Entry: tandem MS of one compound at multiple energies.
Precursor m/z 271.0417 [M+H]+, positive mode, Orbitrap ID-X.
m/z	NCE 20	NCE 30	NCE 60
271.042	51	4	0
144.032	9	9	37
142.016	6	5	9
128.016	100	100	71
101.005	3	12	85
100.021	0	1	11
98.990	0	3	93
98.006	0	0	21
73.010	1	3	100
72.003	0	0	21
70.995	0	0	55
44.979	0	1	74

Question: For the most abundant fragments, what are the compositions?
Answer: 144.032 C5H7ClN3+; 128.016 C5H6NOS+; 100.021 C4H6NS+; 98.990 C4H3OS+; 98.006 C4H4NS+
Question: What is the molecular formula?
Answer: C10H11ClN4OS
Question: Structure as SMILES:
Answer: COc1nscc1CN(C)c1ncncc1Cl
